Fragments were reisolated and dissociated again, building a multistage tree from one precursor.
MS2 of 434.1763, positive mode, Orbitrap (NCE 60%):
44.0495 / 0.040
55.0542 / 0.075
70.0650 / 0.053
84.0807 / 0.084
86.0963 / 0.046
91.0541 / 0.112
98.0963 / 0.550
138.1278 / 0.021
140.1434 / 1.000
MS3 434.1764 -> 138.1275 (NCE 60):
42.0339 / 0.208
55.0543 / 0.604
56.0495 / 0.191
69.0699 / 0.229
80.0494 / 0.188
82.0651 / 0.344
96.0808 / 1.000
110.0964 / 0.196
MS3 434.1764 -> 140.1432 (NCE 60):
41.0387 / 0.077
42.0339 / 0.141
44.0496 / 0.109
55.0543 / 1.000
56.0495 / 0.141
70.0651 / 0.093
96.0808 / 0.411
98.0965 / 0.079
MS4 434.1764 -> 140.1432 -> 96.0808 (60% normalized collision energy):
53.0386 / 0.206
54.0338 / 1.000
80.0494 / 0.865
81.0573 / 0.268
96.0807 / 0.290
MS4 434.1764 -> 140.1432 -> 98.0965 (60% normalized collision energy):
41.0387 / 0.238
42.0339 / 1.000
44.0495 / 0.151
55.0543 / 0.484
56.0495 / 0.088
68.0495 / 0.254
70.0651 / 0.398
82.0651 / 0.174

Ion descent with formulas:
C23H30Cl2N3O+ -(C14H14Cl2N2O)-> C9H16N+
C23H30Cl2N3O+ -(C14H12Cl2N2O)-> C9H18N+ -(C3H8)-> C6H10N+
C23H30Cl2N3O+ -(C14H12Cl2N2O)-> C9H18N+ -(C3H6)-> C6H12N+
1. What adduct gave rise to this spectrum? [M+H]+
2. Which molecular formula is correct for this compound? C23H29Cl2N3O
3. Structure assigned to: NAcM-OPT
4. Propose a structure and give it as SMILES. CCCCN1CCC(N(Cc2ccccc2)C(=O)Nc2ccc(Cl)c(Cl)c2)CC1
